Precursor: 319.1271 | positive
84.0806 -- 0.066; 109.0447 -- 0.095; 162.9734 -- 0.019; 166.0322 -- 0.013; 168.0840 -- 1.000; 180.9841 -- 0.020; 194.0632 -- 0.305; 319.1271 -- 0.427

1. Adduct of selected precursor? [M+H]+
2. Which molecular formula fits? C17H19FN2OS
3. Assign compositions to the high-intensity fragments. 194.0632 C10H12NOS+; 168.0840 C9H14NS+; 109.0447 C7H6F+
4. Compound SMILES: C(NC(=O)N1CCC(c2cccs2)CC1)c1ccc(F)cc1
5. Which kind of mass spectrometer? Orbitrap ID-X
6. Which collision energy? NCE 20
